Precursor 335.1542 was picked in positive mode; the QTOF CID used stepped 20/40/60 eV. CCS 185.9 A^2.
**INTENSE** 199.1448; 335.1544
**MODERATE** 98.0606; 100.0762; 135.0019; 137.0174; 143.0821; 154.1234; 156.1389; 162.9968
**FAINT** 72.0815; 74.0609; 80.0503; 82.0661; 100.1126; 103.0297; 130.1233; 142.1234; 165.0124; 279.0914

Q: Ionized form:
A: [M+H]+
Q: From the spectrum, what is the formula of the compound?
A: C16H22N4O2S
Q: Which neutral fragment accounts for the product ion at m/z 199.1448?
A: C6H4N2S
Q: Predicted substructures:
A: amide, tertiary amine, pyridine, morpholine, thiazole
Q: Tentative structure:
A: CC(C)CN1CCOC(CNC(=O)c2nc3cccnc3s2)C1
